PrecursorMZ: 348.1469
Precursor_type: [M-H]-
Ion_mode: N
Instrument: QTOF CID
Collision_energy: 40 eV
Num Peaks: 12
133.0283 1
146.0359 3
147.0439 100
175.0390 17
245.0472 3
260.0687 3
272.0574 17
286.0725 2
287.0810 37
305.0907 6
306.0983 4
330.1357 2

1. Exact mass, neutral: 349.1539
2. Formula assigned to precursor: C19H18N5O2-
3. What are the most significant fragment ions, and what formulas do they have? 306.0983 C16H12N5O2-; 305.0907 C16H11N5O2-; 272.0574 C15H6N5O-; 175.0390 C8H5N3O2-; 146.0359 C7H4N3O-
4. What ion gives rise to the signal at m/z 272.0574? C15H6N5O-
5. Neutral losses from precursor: C3H6 (propene) to 306.0983
6. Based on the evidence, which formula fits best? C19H19N5O2
7. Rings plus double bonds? 13
8. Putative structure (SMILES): CC(C)N(Cc1ccc(C#N)cc1)C(=O)c1cnc2c(cnn2C)c1O
9. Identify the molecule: N-[(4-cyanophenyl)methyl]-4-hydroxy-1-methyl-N-(propan-2-yl)-1H-pyrazolo[3,4-b]pyridine-5-carboxamide
